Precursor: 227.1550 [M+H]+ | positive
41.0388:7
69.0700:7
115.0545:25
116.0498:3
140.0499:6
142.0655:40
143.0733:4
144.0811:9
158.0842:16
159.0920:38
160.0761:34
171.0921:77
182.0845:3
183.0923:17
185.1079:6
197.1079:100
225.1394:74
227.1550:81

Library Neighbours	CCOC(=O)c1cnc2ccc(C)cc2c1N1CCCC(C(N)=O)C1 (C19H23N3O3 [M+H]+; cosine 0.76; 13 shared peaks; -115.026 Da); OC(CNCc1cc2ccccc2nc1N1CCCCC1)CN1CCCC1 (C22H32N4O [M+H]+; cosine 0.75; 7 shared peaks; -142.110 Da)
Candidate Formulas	C12H19FN2O (-1.8 ppm), C15H18N2 (+3.2 ppm), C14H23Cl (-4.9 ppm), C5H16F2N8 (+5.0 ppm)
Formula	C15H18N2
Fragments	197.1079 C13H13N2+, 183.0923 C12H11N2+, 171.0921 C11H11N2+, 159.0920 C10H11N2+, 142.0655 C10H8N+
Class	Quinolines and derivatives / Aminoquinolines and derivatives
Smiles	C1CCCCN1c1cc(C)c2ccccc2n1
Instrument	Orbitrap ID-X
Collision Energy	NCE 60
